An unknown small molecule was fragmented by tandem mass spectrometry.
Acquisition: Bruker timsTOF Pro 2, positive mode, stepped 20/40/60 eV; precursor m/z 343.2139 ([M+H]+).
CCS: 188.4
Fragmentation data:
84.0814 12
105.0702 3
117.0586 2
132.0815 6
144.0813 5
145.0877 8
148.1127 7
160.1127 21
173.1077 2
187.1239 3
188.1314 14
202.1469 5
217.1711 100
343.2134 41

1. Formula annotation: C19H26N4O2
2. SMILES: Cc1ccc(C)c(N2CCN(C(C)C(=O)Nc3cc(C)no3)CC2)c1
3. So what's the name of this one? 2-[4-(2,5-dimethylphenyl)piperazin-1-yl]-N-(3-methyl-1,2-oxazol-5-yl)propanamide
